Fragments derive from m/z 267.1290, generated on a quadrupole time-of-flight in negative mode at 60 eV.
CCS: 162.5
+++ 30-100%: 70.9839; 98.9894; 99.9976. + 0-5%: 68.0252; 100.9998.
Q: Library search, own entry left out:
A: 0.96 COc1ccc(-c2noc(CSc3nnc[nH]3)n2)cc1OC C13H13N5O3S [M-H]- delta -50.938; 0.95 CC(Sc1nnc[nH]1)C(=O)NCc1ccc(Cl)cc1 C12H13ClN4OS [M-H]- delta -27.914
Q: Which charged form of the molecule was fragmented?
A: [M-H]-
Q: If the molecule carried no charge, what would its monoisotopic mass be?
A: 268.1358
Q: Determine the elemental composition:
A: C12H20N4OS
Q: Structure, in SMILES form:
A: CC(Sc1nnc[nH]1)C(=O)NC1CCCCCC1
